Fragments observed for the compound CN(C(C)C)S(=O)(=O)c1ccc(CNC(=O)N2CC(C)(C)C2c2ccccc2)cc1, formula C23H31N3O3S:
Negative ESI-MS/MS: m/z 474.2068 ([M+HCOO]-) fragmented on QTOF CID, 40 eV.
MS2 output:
BIG PEAKS, > 30 % at m/z 267.081 [C12H15N2O3S-].
MID-SIZE PEAKS, 5–30 % at m/z 195.000 [C8H5NO3S-] 212.076 [C10H14NO2S-] 428.201 [C23H30N3O3S-].
SMALL PEAKS, ≤ 5 % at m/z 167.003 296.106 [C13H18N3O3S-].
